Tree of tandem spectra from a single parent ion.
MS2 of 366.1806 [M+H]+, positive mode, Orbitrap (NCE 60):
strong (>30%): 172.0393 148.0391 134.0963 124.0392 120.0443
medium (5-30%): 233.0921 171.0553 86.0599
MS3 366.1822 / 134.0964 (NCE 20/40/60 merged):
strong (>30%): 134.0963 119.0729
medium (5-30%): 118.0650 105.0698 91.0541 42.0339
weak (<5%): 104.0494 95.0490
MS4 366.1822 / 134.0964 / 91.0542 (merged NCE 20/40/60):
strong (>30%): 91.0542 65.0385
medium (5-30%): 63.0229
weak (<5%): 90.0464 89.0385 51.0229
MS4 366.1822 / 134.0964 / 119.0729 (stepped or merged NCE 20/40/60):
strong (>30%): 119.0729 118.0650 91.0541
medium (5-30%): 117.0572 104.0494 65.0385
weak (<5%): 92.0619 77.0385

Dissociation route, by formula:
C21H24N3O3+, minus C12H12N2O3 gives C9H12N+, minus C2H5N gives C7H7+
C21H24N3O3+, minus C12H12N2O3 gives C9H12N+, minus CH3 gives C8H9N+
FORMULA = C21H23N3O3
SMILES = CN1CCN(C(=O)CC2Oc3ccccc3NC2=O)C(c2ccccc2)C1
